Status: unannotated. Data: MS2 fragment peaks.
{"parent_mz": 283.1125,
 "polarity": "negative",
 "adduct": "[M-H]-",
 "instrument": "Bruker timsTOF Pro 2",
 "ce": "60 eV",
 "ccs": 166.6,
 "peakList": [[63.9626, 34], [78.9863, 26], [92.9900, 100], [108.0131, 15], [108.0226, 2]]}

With [M-H]- as the ion type, we get M = 283.1125 + 1.0073 = 284.1198.
31 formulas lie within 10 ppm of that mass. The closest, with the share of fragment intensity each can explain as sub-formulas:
C13H20N2O3S +1.1 ppm, 100%
C13H18ClFN4 -2.2 ppm, 66%
C12H22ClFO4 +2.5 ppm, 66%
C10H21FN2O4S -2.9 ppm, 100%
C14H21O4P +7.1 ppm, 66%
Fragment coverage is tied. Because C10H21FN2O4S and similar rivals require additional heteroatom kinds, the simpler C13H20N2O3S is chosen (+1.1 ppm; RDBE 5).
Annotated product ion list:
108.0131 C2H6NO2S-, loss of C11H13NO
92.9900 CH3NO2S-, loss of C12H16NO
78.9863 CH3O2S-, loss of C12H16N2O
63.9626 O2S-, loss of C13H19N2O
In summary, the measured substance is C(CC)C(NC(=O)CS(=O)(=O)NC)c1ccccc1, of composition C13H20N2O3S.
